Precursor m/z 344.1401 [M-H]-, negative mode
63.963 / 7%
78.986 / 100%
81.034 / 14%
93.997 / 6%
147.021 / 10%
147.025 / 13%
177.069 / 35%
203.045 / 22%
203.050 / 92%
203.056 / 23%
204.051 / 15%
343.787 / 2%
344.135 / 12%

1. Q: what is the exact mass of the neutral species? 345.1471
2. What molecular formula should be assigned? C13H23N5O4S
3. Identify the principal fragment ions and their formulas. 203.050 C7H11N2O3S-; 81.034 C5H5O-; 78.986 CH3O2S-
4. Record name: 1-(1-methanesulfonylpiperidin-4-yl)-3-[1-(2-methoxyethyl)-1H-pyrazol-4-yl]urea
5. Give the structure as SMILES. COCCn1cc(NC(=O)NC2CCN(S(C)(=O)=O)CC2)cn1
6. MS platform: Bruker timsTOF Pro 2
7. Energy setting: 20/40/60 eV combined
8. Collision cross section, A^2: 190.2
